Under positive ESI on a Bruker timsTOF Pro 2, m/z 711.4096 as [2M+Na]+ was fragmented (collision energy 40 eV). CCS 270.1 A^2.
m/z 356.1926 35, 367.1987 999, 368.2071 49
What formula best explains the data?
C20H28N2O3
Fragment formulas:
367.1987 C20H28N2NaO3+
Number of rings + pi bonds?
8
